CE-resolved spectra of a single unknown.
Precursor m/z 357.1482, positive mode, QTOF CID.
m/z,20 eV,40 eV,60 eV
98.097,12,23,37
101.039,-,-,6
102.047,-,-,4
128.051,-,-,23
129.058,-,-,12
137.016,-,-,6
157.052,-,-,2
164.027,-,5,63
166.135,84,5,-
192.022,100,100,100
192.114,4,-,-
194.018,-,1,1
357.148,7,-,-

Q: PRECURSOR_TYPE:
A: [M+H]+
Q: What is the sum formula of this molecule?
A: C19H21ClN4O
Q: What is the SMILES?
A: C1CC(Cn2cccn2)CCN1C(=O)c1c(C)[nH]c2ccc(Cl)cc12
